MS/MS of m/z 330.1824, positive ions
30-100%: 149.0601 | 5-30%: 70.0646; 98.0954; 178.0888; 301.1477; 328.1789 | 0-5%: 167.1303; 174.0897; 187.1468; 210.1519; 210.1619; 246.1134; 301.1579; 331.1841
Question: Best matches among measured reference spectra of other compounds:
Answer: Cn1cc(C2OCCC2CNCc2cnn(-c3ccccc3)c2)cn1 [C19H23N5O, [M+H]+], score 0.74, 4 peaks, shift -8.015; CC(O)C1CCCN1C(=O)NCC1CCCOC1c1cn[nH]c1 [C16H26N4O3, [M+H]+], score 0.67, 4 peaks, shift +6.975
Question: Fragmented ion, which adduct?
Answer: [M+H]+
Question: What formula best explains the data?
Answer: C18H23N3O3
Question: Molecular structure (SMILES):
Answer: Cn1cc(C2OCCC2CNCc2ccc3c(c2)OCCO3)cn1
Question: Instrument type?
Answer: Bruker timsTOF Pro 2
Question: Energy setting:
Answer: 20 eV
Question: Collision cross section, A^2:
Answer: 175.7
